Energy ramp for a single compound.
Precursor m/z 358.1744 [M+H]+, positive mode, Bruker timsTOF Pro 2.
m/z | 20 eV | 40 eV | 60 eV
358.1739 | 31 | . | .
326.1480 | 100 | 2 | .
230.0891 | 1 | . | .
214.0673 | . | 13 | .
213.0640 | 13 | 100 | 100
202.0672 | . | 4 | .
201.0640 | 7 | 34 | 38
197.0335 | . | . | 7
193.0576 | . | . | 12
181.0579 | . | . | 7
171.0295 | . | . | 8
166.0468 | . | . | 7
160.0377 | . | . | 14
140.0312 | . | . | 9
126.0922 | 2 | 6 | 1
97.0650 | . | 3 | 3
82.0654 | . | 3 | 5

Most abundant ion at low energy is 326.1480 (C16H19F3N3O+); at high energy it is 213.0640 (C10H8F3N2+).
fragments	326.1480 C16H19F3N3O+; 213.0640 C10H8F3N2+; 201.0640 C9H8F3N2+; 193.0576 C10H7F2N2+
formula	C17H22F3N3O2
smiles	COC1(CNCc2nc3cc(C(F)(F)F)ccc3n2C)CCOCC1
